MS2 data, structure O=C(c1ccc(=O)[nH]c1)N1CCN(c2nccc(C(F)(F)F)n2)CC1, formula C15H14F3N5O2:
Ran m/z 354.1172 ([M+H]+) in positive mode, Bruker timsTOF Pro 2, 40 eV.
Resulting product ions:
strong (>30%): 122.0241
medium (5-30%): 94.0293 190.0590 233.1015
